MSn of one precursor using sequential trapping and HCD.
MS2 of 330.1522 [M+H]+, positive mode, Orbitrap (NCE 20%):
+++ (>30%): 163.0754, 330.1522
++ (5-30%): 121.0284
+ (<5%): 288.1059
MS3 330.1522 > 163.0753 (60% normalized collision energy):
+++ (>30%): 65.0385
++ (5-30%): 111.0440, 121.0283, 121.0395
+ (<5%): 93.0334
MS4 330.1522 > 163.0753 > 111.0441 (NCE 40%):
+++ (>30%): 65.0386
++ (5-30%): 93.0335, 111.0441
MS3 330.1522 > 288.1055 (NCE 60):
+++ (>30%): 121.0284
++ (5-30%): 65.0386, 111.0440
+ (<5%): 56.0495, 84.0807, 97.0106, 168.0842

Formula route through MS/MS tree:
C19H24NO2S+ -(C9H13NS)-> C10H11O2+ -(C4H4)-> C6H7O2+
C19H24NO2S+ -(C3H6)-> C16H18NO2S+
- Composition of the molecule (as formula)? C19H23NO2S
- Give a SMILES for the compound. CC(C)Oc1ccc(C(=O)N2CCC(c3ccsc3)CC2)cc1
